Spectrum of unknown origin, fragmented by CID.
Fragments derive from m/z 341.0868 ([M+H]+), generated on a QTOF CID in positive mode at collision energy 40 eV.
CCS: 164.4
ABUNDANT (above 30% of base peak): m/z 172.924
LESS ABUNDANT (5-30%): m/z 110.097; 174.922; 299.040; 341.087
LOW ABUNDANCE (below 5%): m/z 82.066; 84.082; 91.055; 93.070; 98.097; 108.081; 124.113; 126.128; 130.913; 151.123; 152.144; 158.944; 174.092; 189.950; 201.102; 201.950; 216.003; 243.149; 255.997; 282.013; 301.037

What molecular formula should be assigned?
C15H21BrN2O2
Which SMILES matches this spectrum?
CC(C)N1C2CCC1CN(C(=O)c1ccoc1Br)CC2
Any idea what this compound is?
3-(2-bromofuran-3-carbonyl)-9-(propan-2-yl)-3,9-diazabicyclo[4.2.1]nonane
